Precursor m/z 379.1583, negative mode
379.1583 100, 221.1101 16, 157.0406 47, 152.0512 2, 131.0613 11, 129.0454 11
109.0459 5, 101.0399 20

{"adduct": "[M-H]-", "formula": "C21H21FN4O2", "smiles": "Cc1ccc(C(=O)N2CCN(C(=O)Cc3n[nH]c4ccccc34)CC2)cc1F", "instrument": "Bruker timsTOF Pro 2", "collision_energy": "20/40/60 eV combined", "ccs": "191.2"}
